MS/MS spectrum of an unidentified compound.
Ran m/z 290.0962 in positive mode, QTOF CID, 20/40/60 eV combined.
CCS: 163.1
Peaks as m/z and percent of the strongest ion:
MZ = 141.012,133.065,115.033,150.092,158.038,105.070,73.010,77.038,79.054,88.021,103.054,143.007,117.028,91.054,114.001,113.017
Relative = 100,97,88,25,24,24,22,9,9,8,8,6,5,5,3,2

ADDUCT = [M+H]+
FORMULA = C14H15N3O2S
SMILES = Cc1cnc(NC(=O)NC2c3ccccc3CC2O)s1
